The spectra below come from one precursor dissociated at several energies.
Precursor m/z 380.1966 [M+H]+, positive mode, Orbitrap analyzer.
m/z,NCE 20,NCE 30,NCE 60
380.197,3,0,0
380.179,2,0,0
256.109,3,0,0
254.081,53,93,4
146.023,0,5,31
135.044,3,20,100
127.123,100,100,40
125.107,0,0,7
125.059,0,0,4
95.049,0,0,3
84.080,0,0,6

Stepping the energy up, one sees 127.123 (C7H15N2+) lose its lead to 135.044 (C8H7O2+).
1. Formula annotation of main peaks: 254.081 C15H12NO3+; 146.023 C8H4NO2+; 135.044 C8H7O2+; 127.123 C7H15N2+
2. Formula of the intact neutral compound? C22H25N3O3
3. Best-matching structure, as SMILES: COc1ccc(C(=O)Nc2ccccc2C(=O)N2CCN3CCCC3C2)cc1
